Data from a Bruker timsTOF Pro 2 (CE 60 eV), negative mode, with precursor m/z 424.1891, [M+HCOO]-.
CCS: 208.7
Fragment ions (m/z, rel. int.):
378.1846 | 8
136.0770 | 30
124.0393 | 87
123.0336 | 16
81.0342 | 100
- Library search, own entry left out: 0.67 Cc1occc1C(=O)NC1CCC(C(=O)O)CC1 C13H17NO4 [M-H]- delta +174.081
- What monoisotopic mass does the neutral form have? 379.1896
- Which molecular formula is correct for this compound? C22H25N3O3
- What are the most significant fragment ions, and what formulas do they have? 378.1846 C22H24N3O3-, 136.0770 C8H10NO-, 124.0393 C6H6NO2-, 123.0336 C6H5NO2-, 81.0342 C5H5O-
- Determine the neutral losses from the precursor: CH2O2 (formic acid from the adduct) to 378.1846
- What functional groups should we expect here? amide; benzene ring; indole; piperidine; furan
- What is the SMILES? CCn1cc(C(=O)N2CCC(NC(=O)c3ccoc3C)CC2)c2ccccc21
